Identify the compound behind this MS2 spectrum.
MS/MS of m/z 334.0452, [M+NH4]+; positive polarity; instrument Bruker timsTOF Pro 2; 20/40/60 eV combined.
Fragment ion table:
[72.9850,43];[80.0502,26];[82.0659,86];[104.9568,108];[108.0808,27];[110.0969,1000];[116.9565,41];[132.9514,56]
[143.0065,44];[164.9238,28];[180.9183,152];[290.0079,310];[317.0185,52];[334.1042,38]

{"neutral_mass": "316.0107", "fragments": "317.0185 C12H14ClN2O2S2+; 290.0079 C11H13ClNO2S2+; 180.9183 C4H2ClO2S2+; 110.0969 C7H12N+; 82.0659 C5H8N+", "formula": "C12H13ClN2O2S2", "rdbe": "7", "groups": "nitrile; sulfonamide; thiophene; aryl chloride", "smiles": "N#CC1(N(C2CC2)S(=O)(=O)c2ccc(Cl)s2)CCC1"}
